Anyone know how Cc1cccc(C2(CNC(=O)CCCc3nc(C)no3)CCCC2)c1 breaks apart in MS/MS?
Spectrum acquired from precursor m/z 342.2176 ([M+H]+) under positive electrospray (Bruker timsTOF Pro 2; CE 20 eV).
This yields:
105.0708  10 C8H9+, 153.0665  100 C7H9N2O2+, 170.0931  4 C7H12N3O2+, 173.1333  10 C13H17+, 190.1600  8 C13H20N+, 342.2182  90 C20H28N3O2+
Collision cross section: 187.2
